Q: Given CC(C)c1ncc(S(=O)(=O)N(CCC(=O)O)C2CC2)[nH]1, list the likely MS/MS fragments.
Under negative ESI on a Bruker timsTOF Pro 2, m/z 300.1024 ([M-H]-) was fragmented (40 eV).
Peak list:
108.0698:100[C6H8N2-] 124.0642:79 172.0317:31[C6H8N2O2S-] 109.0418:11 65.0156:6[C3HN2-] 228.0800:2[C9H14N3O2S-]
